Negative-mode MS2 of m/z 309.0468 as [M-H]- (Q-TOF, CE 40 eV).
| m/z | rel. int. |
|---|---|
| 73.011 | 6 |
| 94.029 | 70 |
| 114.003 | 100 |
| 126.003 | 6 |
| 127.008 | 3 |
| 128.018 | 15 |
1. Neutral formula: C14H15ClN2O2S
2. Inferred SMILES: Cc1csc(=O)n1CC(=O)NC(C)c1cccc(Cl)c1
